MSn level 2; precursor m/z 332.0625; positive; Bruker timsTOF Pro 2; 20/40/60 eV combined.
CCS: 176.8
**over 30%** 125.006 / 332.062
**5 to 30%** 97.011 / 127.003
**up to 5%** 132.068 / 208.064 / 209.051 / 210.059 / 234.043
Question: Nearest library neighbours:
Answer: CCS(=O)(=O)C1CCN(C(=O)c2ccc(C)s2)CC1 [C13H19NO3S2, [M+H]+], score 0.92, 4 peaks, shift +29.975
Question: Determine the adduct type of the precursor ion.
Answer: [M+H]+
Question: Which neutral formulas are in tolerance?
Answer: C11H17ClF2NO4P (+0.1 ppm), C16H14ClN3OS (+1.9 ppm), C11H14N3O7P (-5.2 ppm); 85 CHNOPSFCl formulas within 10 ppm
Question: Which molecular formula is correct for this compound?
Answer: C16H14ClN3OS
Question: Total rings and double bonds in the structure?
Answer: 11
Question: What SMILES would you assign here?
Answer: Cc1cc(NC(=O)c2sccc2C)n(-c2cccc(Cl)c2)n1
